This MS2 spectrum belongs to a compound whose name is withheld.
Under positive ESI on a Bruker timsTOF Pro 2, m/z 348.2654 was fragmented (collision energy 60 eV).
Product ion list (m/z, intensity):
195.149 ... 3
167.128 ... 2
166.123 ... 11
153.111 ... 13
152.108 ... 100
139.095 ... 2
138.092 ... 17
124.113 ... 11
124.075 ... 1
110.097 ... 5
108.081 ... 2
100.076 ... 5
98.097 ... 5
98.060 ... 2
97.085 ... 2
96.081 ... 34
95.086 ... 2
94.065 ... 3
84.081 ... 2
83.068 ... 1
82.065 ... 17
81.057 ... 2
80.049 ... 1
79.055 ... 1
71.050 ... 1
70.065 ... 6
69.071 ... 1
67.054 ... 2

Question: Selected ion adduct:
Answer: [M+H]+
Question: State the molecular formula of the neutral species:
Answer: C20H33N3O2
Question: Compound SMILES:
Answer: CC(C1CC1)N(C(=O)CN1CCC(N2CCCCC2=O)CC1)C1CC1
